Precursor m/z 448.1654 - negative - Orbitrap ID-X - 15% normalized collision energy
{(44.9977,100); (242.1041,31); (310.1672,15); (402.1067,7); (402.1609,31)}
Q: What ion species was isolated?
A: [M+HCOO]-
Q: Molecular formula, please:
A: C19H25N5O3S
Q: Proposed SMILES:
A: CC(C(=O)N1CCS(=O)(=O)C2(CCCCC2)C1)n1nnc(-c2ccccc2)n1
